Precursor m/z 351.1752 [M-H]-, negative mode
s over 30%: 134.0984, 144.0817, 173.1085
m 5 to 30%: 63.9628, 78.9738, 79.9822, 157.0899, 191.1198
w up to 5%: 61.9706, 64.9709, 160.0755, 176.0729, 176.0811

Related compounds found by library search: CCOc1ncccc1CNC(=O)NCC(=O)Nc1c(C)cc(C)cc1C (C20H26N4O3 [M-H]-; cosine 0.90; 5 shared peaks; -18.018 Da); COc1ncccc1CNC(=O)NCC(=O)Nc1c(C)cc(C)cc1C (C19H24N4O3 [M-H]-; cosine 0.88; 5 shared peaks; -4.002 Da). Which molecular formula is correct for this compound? C18H28N2O3S. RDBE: 6. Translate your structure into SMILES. Cc1cc(C)c(NC(=O)CNS(=O)(=O)CC2CCCCC2)c(C)c1. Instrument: Bruker timsTOF Pro 2. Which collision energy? 60 eV. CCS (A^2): 193.1.
